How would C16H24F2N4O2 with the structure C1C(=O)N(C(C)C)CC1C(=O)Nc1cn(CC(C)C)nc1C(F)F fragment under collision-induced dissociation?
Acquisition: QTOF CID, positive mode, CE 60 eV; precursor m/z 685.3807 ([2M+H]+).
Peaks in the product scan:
- s [> 30 %]: 303.182 [C16H23N4O2+] 261.135 [C13H17N4O2+] 252.114 [C12H15FN3O2+] 72.081 [C4H10N+]
- m [5–30 %]: 204.113 [C11H14N3O+] 243.124 272.120 [C12H16F2N3O2+] 190.116 [C8H14F2N3+] 70.065 [C4H8N+]
- w [≤ 5 %]: 84.045 [C4H6NO+]
Collision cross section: 259.8
